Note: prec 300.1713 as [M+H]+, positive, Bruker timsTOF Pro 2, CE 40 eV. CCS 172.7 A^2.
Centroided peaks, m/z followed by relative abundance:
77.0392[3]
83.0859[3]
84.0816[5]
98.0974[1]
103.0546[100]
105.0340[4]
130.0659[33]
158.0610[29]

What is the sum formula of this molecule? C17H21N3O2
Best-matching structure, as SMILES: CC(C)C1CCN1C(=O)NCc1coc(-c2ccccc2)n1
